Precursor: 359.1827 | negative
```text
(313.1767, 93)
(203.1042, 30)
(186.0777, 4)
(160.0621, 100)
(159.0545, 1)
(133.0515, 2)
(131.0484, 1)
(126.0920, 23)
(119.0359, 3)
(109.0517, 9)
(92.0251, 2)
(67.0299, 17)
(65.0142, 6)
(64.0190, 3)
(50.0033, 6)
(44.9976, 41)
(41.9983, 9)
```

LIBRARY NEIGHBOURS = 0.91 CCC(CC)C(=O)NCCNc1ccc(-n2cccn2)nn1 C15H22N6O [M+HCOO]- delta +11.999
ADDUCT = [M+HCOO]-
NEUTRAL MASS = 314.1855
FORMULA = C16H22N6O
RDBE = 9
SMILES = O=C(NCCNc1ccc(-n2cccn2)nn1)C1CCCCC1
INSTRUMENT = Orbitrap ID-X, MSn scans merged into one pseudo-MS2
COLLISION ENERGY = stepped or merged NCE 15/20/40/60
